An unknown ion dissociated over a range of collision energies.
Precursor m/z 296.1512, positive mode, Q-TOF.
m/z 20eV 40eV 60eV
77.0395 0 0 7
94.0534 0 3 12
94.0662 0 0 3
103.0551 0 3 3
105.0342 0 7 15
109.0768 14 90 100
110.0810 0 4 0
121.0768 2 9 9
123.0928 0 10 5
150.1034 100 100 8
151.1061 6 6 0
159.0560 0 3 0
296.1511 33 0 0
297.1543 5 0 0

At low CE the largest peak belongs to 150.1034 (C8H12N3+); by high CE, 109.0768 (C6H9N2+) is largest.
Adduct	[M+H]+
Formula	C16H17N5O
Name	2-({1-methyl-1H,4H,5H,6H,7H-imidazo[4,5-c]pyridin-5-yl}methyl)-5-phenyl-1,3,4-oxadiazole
Smiles	Cn1cnc2c1CCN(Cc1nnc(-c3ccccc3)o1)C2
